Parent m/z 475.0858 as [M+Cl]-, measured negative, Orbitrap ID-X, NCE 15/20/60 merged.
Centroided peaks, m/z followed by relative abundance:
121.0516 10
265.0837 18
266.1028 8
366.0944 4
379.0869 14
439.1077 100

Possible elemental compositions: C15H26Cl2N6O3S (0.0 ppm), C21H18ClFN6O2 (0.0 ppm), C13H22ClF5N6OS (-4.7 ppm), C27H13FN6 (-4.9 ppm); 143 CHNOPSFCl formulas within 5 ppm. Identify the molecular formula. C21H18ClFN6O2. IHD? 15. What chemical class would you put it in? Diazines / Pyrimidines and pyrimidine derivatives. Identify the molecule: Ravoxertinib. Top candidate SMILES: Cn1nccc1Nc1nccc(-c2ccn(C(CO)c3ccc(Cl)c(F)c3)c(=O)c2)n1.
